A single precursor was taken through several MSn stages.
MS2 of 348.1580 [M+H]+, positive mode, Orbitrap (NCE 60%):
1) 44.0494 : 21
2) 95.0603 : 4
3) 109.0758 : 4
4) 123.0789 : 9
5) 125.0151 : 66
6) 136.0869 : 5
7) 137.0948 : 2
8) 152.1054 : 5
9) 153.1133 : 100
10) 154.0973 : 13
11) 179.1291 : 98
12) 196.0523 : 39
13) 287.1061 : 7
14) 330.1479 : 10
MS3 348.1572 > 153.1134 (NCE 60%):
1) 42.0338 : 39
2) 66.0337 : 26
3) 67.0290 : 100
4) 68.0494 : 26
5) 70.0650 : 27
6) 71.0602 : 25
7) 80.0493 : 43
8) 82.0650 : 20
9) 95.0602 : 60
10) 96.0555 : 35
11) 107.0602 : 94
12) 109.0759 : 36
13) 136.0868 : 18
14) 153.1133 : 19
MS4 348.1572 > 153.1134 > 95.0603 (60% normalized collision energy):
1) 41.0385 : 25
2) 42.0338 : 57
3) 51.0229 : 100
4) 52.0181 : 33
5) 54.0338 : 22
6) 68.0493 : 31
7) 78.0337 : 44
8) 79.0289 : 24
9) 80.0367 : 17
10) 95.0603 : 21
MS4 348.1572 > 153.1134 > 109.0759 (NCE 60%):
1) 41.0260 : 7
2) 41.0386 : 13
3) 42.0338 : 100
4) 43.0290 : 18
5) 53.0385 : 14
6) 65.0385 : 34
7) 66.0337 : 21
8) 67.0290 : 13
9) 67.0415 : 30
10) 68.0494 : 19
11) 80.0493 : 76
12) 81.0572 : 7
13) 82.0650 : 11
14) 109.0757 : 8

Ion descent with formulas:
C17H23ClN5O+ -(C10H10ClNO)-> C7H13N4+ -(C2H6N2)-> C5H7N2+
C17H23ClN5O+ -(C10H10ClNO)-> C7H13N4+ -(CH4N2)-> C6H9N2+
formula: C17H22ClN5O
smiles: O=C(Cc1ccc(Cl)cc1)NCCNc1nc(C)cc(N(C)C)n1
